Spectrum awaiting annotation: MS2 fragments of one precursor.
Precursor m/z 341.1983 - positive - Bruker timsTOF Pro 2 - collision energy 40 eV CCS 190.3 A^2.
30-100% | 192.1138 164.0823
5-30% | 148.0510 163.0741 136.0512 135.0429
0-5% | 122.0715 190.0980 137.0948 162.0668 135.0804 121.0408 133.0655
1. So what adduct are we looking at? [M+H]+
2. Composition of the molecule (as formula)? C19H24N4O2
3. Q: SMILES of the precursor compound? CCN(CC)c1ccc(NC(=O)NC2c3ccccc3CC2O)cn1
